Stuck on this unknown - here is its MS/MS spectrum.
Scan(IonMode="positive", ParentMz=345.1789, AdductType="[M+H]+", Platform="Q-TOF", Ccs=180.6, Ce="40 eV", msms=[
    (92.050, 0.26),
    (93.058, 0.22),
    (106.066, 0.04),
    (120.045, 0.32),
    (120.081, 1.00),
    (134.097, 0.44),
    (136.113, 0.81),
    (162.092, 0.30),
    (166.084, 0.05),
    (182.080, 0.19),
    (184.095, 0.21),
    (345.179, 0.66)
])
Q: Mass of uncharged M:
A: 344.1712
Q: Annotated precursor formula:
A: C17H24F3N2O2+
Q: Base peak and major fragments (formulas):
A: 184.095 C7H13F3NO+; 182.080 C7H11F3NO+; 166.084 C7H11F3N+; 162.092 C10H12NO+; 136.113 C9H14N+; 120.081 C8H10N+; 106.066 C7H8N+; 93.058 C6H7N+
Q: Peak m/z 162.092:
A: C10H12NO+
Q: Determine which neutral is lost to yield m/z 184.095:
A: C10H11NO
Q: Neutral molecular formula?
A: C17H23F3N2O2
Q: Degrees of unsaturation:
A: 6
Q: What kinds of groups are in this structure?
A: amide, alcohol, pyridine, piperidine, trifluoromethyl
Q: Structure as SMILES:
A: CC(C)C(C(=O)N1CCC(CO)(C(F)(F)F)CC1)c1cccnc1
Q: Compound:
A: 1-[4-(hydroxymethyl)-4-(trifluoromethyl)piperidin-1-yl]-3-methyl-2-(pyridin-3-yl)butan-1-one
